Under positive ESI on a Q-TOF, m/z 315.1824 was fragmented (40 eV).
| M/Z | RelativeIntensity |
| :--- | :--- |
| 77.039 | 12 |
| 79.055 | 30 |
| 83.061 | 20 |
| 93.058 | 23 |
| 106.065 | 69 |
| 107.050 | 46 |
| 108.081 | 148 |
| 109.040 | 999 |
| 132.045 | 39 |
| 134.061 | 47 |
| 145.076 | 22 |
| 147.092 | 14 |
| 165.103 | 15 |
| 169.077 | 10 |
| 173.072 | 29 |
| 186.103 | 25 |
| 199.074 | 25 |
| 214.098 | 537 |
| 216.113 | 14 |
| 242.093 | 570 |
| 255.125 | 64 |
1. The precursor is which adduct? [M+H]+
2. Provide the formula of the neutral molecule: C17H22N4O2
3. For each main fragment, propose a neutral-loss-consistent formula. 242.093 C13H12N3O2+; 214.098 C12H12N3O+; 109.040 C5H5N2O+; 108.081 C7H10N+; 106.065 C7H8N+
4. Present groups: amide, benzene ring, pyrazole
5. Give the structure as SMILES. Cc1ccc(NC(=O)c2cn[nH]c2C)cc1C(=O)N(C)C(C)C
6. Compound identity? 5-methyl-N-{4-methyl-3-[methyl(propan-2-yl)carbamoyl]phenyl}-1H-pyrazole-4-carboxamide
